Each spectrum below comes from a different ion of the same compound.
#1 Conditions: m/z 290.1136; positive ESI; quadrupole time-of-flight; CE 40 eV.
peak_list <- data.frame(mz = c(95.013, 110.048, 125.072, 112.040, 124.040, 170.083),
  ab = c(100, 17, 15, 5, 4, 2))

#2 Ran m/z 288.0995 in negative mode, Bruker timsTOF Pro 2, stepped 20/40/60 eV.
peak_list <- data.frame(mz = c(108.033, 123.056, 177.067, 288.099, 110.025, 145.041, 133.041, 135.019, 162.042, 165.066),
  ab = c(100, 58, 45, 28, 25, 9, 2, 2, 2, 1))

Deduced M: 289.1063 from 290.1136 as [M+H]+, 289.1068 from 288.0995 as [M-H]-.
- Which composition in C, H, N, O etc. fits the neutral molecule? C14H15N3O4
- Major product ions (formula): from the [M+H]+ precursor, 125.072 C6H9N2O+, 124.040 C6H6NO2+, 112.040 C5H6NO2+, 110.048 C5H6N2O+, 95.013 C5H3O2+
- Identify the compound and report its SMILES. N(C(=O)CCNC(=O)c1ccoc1)c1cccnc1OC
